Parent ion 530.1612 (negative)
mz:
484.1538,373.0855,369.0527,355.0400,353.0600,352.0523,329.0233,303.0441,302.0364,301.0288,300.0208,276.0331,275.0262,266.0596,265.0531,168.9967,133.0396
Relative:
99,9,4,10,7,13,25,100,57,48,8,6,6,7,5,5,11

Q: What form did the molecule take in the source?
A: [M+HCOO]-
Q: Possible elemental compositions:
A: C24H25ClFN5O3 (0.0 ppm), C14H28N7O10P (-1.1 ppm), C17H30ClF2N7OS2 (+4.1 ppm), C22H21F6N5O (-4.2 ppm); 152 CHNOPSFCl formulas within 5 ppm
Q: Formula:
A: C24H25ClFN5O3
Q: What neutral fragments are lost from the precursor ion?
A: CH2O2 (formic acid from the adduct) to 484.1538
Q: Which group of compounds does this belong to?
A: Diazanaphthalenes / Benzodiazines
Q: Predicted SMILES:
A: CN(C)CC=CC(=O)Nc1cc2c(Nc3ccc(F)c(Cl)c3)ncnc2cc1OC1CCOC1
Q: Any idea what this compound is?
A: Afatinib
Q: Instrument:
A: Orbitrap ID-X
Q: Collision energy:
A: merged NCE 15/20/60
